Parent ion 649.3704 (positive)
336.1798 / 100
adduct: [2M+Na]+
formula: C17H23N5O
precursor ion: C34H46N10NaO2+
instrument: Bruker timsTOF Pro 2
collision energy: 20 eV
ccs: 247.2
